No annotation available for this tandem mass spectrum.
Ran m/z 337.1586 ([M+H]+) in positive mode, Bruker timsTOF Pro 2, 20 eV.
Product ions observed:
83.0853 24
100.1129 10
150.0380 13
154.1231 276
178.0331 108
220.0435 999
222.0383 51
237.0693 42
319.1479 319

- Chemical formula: C17H24N2O3S
- Structure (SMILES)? CC(C)C(C)(O)CNC(=O)CCN1C(=O)CSc2ccccc21
